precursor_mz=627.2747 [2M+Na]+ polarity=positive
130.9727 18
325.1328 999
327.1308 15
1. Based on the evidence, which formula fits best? C17H19FN2O2
2. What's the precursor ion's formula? C34H38F2N4NaO4+
3. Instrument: Bruker timsTOF Pro 2
4. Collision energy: 40 eV
5. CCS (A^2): 238.4
